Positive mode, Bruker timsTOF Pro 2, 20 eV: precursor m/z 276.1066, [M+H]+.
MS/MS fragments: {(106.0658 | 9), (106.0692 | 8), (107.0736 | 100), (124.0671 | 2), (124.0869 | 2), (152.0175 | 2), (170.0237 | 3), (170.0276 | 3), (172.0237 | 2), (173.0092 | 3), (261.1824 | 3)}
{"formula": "C15H17NO2S", "name": "4-ethyl-N-methyl-N-phenylbenzene-1-sulfonamide", "smiles": "CCc1ccc(S(=O)(=O)N(C)c2ccccc2)cc1"}
